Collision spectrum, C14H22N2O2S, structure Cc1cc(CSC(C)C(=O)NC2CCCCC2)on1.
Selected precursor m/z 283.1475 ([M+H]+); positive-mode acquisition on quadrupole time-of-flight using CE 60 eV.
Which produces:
65.039:20[C5H5+] 66.046:27[C5H6+] 68.050:134[C4H6N+] 82.065:113[C5H8N+] 83.085:47[C6H11+] 84.044:25[C4H6NO+] 87.026:47[C4H7S+] 96.044:999[C5H6NO+] 100.021:38[C4H6NS+] 128.017:74[C5H6NOS+]
CCS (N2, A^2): 164.6
